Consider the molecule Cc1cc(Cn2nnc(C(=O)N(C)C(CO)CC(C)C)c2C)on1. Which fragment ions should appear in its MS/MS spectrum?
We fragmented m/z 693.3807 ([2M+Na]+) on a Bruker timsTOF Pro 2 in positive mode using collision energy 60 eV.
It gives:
high: [358.186 [C16H25N5NaO3+]]
mid: [201.064, 123.091, 135.055, 173.071]
low: [152.104 [C7H15NNaO+]]
